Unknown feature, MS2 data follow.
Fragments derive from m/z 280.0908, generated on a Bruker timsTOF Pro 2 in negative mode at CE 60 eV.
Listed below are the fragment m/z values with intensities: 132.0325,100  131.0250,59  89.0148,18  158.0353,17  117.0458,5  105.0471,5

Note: [M-H]- assumed; M = 280.0908 + 1.0073 = 281.0981 Da.
22 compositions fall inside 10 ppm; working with C13H13F2N3O2 (+1.8 ppm; RDBE 8).
MS2 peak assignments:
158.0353 C8H4N3O-, loss of C5H8F2O
132.0325 C7H4N2O-, loss of C6H8F2NO
131.0250 C7H3N2O-, loss of C6H9F2NO
117.0458 C7H5N2-, loss of C6H7F2NO2
Pieces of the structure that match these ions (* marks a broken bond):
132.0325 *c1cc(-c2ccoc2)n[nH]1
131.0250 *c1cc(-c2ccoc2)n[nH]1
Conclusion: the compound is O=C(c1cc(-c2ccoc2)n[nH]1)N1CC(CC(F)F)C1, formula C13H13F2N3O2.
